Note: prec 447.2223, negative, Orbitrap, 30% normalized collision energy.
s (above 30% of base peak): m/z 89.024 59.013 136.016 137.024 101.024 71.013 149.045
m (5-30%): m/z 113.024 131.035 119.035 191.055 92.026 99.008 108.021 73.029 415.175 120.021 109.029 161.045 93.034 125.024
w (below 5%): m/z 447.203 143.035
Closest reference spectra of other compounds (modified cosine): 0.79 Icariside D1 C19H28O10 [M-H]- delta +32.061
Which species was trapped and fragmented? [M-H]-
Formula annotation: C21H36O10
Parent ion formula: C21H35O10-
Fragmentation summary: 149.045 C5H9O5-, 137.024 C7H5O3-, 136.016 C7H4O3-, 113.024 C5H5O3-, 101.024 C4H5O3-, 89.024 C3H5O3-, 71.013 C3H3O2-, 59.013 C2H3O2-
Neutral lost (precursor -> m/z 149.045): C16H26O5
Diagnostic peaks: 113.024 = hexuronic-acid or hexose ring fragment; 59.013 = acetate or sugar cross-ring ion
What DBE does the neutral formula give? 4
Identify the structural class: Lipids and lipid-like molecules > Prenol lipids > Terpene glycosides
Translate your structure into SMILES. CC(C)=CCCC(C)=CCOC1OC(COC2OCC(O)(CO)C2O)C(O)C(O)C1O
Reported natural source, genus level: Hypoxis
